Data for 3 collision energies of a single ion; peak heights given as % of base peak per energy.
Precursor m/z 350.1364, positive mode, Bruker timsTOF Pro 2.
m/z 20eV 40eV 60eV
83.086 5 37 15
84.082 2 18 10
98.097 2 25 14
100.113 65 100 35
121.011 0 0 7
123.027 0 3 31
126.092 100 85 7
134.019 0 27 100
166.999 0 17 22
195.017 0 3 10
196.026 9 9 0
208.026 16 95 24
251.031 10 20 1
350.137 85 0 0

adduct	[M+H]+
formula	C17H23N3OS2
name	3-methyl-N-{2-[5-(2-methyl-1,3-thiazol-4-yl)thiophen-2-yl]ethyl}piperidine-1-carboxamide
smiles	C1(C)CCCN(C(=O)NCCc2ccc(-c3csc(C)n3)s2)C1
